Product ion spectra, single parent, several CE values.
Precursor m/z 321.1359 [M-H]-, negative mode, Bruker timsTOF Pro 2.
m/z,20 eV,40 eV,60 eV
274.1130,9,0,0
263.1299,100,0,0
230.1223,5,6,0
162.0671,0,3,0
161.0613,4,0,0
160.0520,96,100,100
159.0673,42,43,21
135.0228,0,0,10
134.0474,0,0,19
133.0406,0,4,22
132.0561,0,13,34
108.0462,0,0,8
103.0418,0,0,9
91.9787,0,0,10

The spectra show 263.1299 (C16H15N4-) as the strongest signal at low energy, with 160.0520 (C8H6N3O-) taking its place at high energy.
1. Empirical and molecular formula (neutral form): C18H18N4O2
2. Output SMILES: Cc1ccccc1CNC(=O)COc1cccc(-n2cncn2)c1
3. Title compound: N-[(2-methylphenyl)methyl]-2-[3-(1H-1,2,4-triazol-1-yl)phenoxy]acetamide
